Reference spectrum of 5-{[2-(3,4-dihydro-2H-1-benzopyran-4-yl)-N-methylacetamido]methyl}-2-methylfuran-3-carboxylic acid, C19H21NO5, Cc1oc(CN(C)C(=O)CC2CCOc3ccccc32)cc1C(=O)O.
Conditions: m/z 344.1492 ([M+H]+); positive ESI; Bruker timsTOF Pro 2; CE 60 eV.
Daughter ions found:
intense (30-100%): 139.040 [C7H7O3+]; 121.029 [C7H5O2+]. moderate (5-30%): 133.066 [C9H9O+]; 105.071 [C8H9+]; 93.034 [C6H5O+]; 79.019 [C5H3O+]. faint (0-5%): 131.050 [C9H7O+].
Collision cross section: 256.0
